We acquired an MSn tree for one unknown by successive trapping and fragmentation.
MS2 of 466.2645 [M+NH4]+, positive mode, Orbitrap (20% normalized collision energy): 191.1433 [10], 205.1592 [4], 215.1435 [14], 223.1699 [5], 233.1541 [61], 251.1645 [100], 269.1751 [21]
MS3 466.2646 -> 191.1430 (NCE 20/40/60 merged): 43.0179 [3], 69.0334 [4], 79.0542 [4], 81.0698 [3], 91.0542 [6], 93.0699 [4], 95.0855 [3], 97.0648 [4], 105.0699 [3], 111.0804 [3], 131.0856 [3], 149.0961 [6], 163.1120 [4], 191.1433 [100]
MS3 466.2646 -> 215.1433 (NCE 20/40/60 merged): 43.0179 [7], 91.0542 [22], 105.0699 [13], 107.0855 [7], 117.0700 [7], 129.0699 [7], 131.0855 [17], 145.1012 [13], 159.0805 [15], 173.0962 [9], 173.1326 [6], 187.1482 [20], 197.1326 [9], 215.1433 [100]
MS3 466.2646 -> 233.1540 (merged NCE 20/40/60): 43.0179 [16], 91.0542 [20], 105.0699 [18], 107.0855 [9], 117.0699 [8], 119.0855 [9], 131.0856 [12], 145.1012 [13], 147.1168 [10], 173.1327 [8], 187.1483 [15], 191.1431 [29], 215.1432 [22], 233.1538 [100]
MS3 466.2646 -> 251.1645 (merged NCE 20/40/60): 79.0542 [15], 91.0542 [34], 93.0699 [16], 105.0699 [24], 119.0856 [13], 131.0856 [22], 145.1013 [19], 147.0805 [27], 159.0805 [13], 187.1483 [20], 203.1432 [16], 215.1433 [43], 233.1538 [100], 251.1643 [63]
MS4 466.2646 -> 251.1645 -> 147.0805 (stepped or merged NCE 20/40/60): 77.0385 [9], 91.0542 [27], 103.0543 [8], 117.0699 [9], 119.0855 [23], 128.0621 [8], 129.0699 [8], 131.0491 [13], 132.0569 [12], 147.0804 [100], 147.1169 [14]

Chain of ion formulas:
C21H40NO10+ -(C8H21NO9)-> C13H19O+
C21H40NO10+ -(C6H21NO9)-> C15H19O+
C21H40NO10+ -(C6H19NO8)-> C15H21O2+
C21H40NO10+ -(C6H17NO7)-> C15H23O3+ -(C5H12O2)-> C10H11O+
Question: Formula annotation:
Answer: C21H36O10
Question: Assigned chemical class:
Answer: Prenol lipids / Terpene glycosides
Question: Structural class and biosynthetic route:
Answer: Terpenoids / Sesquiterpenoids
Question: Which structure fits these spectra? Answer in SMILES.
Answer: CC(C)(OC1OC(CO)C(O)C(O)C1O)C1CCC(O)(CO)C2CC(=O)C(C)(O)C2C1
Question: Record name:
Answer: Atractyloside A
Question: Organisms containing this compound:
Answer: Atractylodes lancea, Atractylodes japonica, Atractylodes macrocephala
